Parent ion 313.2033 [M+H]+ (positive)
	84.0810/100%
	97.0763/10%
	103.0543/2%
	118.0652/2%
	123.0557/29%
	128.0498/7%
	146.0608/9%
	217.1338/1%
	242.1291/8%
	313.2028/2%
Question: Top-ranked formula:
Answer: C18H24N4O
Question: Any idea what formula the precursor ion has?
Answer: C18H25N4O+
Question: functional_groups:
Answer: amide, tertiary amine, benzene ring, pyrrolidine, pyrazole
Question: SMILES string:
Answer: Cc1cc(C(=O)Nc2cccc(CCN3CCCC3)c2)n(C)n1
Question: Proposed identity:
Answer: 1,3-dimethyl-N-{3-[2-(pyrrolidin-1-yl)ethyl]phenyl}-1H-pyrazole-5-carboxamide
Question: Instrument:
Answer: Bruker timsTOF Pro 2
Question: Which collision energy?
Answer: 40 eV
Question: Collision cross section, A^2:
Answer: 177.5
